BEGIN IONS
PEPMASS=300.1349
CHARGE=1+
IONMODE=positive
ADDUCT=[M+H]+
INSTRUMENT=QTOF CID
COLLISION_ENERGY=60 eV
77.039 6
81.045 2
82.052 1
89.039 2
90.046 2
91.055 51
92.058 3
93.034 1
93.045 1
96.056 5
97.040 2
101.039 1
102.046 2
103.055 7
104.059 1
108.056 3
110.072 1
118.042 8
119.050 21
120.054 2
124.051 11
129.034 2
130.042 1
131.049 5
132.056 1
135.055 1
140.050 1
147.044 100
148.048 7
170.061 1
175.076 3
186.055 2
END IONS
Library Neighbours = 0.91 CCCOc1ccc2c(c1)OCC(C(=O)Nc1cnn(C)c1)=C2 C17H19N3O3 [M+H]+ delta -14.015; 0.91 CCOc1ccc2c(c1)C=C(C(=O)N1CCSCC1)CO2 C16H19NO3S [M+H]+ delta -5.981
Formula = C16H17N3O3
Smiles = CCOc1ccc2c(c1)C=C(C(=O)Nc1cnn(C)c1)CO2
